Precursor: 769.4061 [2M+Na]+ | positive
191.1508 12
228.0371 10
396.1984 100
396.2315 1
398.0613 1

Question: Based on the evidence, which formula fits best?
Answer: C17H26F3N5O
Question: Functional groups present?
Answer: tertiary amine; urea; piperidine; pyrazole; trifluoromethyl
Question: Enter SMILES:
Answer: Cc1cc(NC(=O)N2CCC(N3CCCCC3)CC2)nn1CC(F)(F)F
Question: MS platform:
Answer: Bruker timsTOF Pro 2
Question: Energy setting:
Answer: 40 eV
Question: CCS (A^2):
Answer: 282.0
